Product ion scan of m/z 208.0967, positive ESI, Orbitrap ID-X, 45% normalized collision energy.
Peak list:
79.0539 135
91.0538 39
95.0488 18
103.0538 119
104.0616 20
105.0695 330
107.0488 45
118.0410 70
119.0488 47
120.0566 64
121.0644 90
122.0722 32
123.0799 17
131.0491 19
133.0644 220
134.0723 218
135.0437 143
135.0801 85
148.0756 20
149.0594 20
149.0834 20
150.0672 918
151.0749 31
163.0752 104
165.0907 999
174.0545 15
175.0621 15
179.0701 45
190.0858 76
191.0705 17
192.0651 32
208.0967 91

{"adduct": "[M+H]+", "neutral_losses": "CHNO (isocyanic acid) to 165.0907", "formula": "C11H13NO3", "class": "Organoheterocyclic compounds > Isoquinolines and derivatives", "smiles": "COc1cc2c(cc1OC)C(=O)NCC2", "name": "Corydaldine", "reported_from": "Aristolochia littoralis, Aristolochia elegans"}
